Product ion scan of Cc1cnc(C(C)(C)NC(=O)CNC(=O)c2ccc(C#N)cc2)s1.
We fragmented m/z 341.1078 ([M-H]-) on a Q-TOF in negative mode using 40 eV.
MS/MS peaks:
64.0193 8
97.0392 3
98.0079 100
102.0358 85
141.0453 21
145.0395 10
145.0452 4
157.0405 28
158.0483 7
159.0561 14
183.0428 2
185.0350 20
201.0516 3
242.0916 4
CCS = 185.0
